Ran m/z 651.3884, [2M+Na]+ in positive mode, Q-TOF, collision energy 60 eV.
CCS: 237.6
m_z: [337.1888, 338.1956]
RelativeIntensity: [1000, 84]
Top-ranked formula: C19H26N2O2.
